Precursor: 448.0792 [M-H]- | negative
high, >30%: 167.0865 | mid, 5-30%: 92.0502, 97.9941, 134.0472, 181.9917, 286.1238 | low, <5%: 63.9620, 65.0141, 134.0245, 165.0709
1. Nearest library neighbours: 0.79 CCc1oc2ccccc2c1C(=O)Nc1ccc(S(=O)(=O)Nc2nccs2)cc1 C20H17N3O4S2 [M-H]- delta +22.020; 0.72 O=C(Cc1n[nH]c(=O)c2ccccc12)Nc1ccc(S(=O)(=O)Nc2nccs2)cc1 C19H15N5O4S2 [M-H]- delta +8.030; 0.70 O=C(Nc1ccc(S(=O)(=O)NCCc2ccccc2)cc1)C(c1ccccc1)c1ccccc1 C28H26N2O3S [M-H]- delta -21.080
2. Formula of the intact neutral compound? C23H19N3O3S2
3. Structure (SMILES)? N(c1nccs1)S(=O)(=O)c1ccc(NC(=O)C(c2ccccc2)c2ccccc2)cc1
4. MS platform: Orbitrap ID-X
5. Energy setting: NCE 60
